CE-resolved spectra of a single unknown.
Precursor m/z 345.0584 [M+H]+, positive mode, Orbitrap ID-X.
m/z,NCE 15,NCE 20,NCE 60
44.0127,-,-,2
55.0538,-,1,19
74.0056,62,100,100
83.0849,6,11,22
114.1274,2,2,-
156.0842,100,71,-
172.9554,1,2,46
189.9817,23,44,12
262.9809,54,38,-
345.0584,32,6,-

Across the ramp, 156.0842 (C8H14NS+) is the base peak at the low end and 74.0056 (C2H4NS+) at the high end.
fragments: 262.9809 C9H9Cl2N2OS+, 189.9817 C7H6Cl2NO+, 172.9554 C7H3Cl2O+, 156.0842 C8H14NS+, 83.0849 C6H11+, 74.0056 C2H4NS+, 55.0538 C4H7+
formula: C15H18Cl2N2OS
smiles: C(=S)(NC(=O)c1ccc(Cl)cc1Cl)N(C)C1CCCCC1
